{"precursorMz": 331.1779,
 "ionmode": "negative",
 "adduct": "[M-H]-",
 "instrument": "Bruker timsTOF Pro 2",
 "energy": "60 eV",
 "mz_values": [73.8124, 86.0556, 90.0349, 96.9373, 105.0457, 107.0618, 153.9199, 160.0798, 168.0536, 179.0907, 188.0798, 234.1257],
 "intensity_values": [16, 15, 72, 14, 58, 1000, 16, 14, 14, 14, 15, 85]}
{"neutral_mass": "332.1848", "formula": "C17H24N4O3", "rdbe": "8", "groups": "amide, nitrile, pyrazole", "smiles": "CC1Cc2c(C(=O)N(CCC#N)C3CCOCC3)n[nH]c2C(C)O1"}
